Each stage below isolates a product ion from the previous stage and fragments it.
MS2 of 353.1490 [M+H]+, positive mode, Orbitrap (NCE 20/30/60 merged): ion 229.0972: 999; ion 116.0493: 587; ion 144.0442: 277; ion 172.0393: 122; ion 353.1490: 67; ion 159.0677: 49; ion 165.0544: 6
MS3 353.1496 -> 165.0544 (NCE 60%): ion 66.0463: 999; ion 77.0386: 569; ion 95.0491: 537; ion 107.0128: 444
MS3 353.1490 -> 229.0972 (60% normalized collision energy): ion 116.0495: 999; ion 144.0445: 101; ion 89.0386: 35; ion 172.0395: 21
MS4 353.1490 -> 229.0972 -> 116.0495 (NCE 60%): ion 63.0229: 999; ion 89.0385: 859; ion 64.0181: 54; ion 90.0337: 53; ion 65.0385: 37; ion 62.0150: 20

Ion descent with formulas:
C20H21N2O4+ -(C7H8O2)-> C13H13N2O2+ -(C5H7NO2)-> C8H6N+
FORMULA	C20H20N2O4
SMILES	c1ccc(OC)c(OCCN(C)C(=O)c2cc(=O)[nH]c3ccccc23)c1
